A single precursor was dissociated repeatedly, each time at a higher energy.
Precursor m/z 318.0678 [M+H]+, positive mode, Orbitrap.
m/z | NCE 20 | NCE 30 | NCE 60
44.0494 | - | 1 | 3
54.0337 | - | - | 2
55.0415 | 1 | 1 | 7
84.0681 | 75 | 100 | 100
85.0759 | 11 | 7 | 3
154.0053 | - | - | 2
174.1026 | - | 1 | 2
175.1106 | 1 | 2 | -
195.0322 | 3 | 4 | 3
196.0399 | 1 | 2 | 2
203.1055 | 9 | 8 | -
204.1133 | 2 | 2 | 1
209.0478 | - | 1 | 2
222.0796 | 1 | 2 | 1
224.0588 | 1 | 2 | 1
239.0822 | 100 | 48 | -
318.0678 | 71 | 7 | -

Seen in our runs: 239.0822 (C11H14ClN3O+) tops the low-energy scan, 84.0681 (C4H8N2+) tops the high-energy scan.
Fragment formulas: 239.0822 C11H14ClN3O+, 85.0759 C4H9N2+, 84.0681 C4H8N2+. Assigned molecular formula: C12H16ClN3O3S. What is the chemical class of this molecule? Benzene and substituted derivatives / Sulfanilides. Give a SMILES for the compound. Cc1c(OCC2=NCCN2)ccc(Cl)c1NS(C)(=O)=O. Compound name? Dabuzalgron.
